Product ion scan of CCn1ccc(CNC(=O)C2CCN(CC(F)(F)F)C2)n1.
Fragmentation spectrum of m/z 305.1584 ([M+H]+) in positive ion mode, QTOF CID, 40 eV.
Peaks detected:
Ion m/z | Abundance
:--- | :---
81.045 | 38
109.076 | 100
110.022 | 9
150.053 | 4
152.069 | 24
